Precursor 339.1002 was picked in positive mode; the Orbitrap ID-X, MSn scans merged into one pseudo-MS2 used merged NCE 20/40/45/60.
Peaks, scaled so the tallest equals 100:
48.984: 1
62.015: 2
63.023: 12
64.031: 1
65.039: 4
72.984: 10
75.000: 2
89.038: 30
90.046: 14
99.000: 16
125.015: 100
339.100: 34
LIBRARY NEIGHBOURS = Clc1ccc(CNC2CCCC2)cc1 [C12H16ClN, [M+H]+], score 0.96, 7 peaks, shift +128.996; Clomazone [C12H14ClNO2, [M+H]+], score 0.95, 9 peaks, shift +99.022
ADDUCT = [M+H]+
CANDIDATE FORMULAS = C11H22F3O4PS (+0.2 ppm), C18H15ClN4O (-1.5 ppm), C15H18N2O5S (-2.1 ppm); 48 CHNOPSFCl formulas within 5 ppm
FORMULA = C18H15ClN4O
FRAGMENTS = 125.015 C7H6Cl+, 90.046 C7H6+, 89.038 C7H5+
DIAGNOSTIC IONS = 125.015 = chlorobenzyl
RDBE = 13
SMILES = N#Cc1c2n(c3c(=O)n(Cc4ccccc4Cl)cnc13)CCCC2
